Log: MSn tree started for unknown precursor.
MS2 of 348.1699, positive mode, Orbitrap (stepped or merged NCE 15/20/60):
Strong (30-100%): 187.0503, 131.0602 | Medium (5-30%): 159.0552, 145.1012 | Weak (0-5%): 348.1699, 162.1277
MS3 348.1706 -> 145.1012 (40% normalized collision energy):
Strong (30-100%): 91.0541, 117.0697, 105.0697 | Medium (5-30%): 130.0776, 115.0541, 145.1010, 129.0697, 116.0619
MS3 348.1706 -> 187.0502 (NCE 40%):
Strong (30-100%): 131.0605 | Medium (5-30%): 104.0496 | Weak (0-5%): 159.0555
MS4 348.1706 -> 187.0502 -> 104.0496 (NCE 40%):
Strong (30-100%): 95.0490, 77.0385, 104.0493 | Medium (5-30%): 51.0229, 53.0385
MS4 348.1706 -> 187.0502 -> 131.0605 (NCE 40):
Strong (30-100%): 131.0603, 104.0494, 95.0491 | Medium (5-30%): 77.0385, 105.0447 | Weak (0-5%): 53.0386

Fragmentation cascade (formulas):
C21H22N3O2+ -(C10H9N3O2)-> C11H13+
C21H22N3O2+ -(C11H15N)-> C10H7N2O2+ -(C3HNO2)-> C7H6N+
C21H22N3O2+ -(C11H15N)-> C10H7N2O2+ -(C2O2)-> C8H7N2+
What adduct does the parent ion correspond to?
[M+H]+
Write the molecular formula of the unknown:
C21H21N3O2
Enter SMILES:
CC1(C)CN(C(=O)Cn2c(=O)cnc3ccccc32)C1c1ccccc1
